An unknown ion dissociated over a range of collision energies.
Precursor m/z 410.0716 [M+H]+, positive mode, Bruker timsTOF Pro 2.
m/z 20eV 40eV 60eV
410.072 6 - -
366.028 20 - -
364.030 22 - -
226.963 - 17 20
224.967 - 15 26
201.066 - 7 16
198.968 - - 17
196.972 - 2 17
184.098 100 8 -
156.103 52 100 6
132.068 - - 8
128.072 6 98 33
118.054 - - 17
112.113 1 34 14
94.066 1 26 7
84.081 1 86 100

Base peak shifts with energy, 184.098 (C9H14NO3+) first, then 84.081 (C5H10N+) at the top of the ramp.
Annotate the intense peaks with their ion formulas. 364.030 C15H15BrN3O3+, 224.967 C8H6BrN2O+, 201.066 C11H9N2O2+, 196.972 C7H6BrN2+, 184.098 C9H14NO3+, 156.103 C8H14NO2+, 128.072 C6H10NO2+, 118.054 C7H6N2+. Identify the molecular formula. C17H20BrN3O4. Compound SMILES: CCOC(=O)N1CCCC(C(=O)N2CC(=O)Nc3cc(Br)ccc32)C1.
